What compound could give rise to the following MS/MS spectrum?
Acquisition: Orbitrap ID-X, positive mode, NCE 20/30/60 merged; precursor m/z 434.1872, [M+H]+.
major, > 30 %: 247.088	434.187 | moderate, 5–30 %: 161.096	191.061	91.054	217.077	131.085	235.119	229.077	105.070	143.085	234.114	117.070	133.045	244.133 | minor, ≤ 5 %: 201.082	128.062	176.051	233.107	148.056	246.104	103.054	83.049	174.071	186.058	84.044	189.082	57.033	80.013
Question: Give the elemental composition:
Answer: C25H24FN3O3
Question: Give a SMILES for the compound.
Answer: O=C(N1CC(n2nc(-c3cccc(F)c3)ccc2=O)C1)C1(c2ccccc2)CCOCC1
